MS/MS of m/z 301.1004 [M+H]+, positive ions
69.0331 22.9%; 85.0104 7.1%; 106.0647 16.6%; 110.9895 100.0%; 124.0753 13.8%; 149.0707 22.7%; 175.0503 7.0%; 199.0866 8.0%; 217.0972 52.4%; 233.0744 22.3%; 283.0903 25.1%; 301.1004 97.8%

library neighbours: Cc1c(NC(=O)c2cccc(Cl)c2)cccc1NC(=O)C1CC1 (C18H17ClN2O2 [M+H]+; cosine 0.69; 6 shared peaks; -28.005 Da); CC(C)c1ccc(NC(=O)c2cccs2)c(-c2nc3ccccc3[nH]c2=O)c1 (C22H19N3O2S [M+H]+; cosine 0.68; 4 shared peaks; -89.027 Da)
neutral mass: 300.0932
formula: C16H16N2O2S
precursor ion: C16H17N2O2S+
fragments: 283.0903 C16H15N2OS+, 233.0744 C12H13N2OS+, 217.0972 C12H13N2O2+, 199.0866 C12H11N2O+, 149.0707 C8H9N2O+, 110.9895 C5H3OS+, 106.0647 C7H8N+, 69.0331 C4H5O+
smiles: Cc1c(NC(=O)c2cccs2)cccc1NC(=O)C1CC1
instrument: Orbitrap ID-X
collision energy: stepped or merged NCE 20/30/60
